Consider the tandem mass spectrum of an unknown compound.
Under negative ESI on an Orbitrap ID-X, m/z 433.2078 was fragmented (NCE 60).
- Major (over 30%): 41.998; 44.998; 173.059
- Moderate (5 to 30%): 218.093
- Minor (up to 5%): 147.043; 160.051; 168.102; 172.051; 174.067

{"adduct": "[M+HCOO]-", "formula": "C20H28N4O4", "smiles": "O=C(NCC1(O)CCCCCC1)Nc1ccc2nc(N3CCOCC3)oc2c1"}
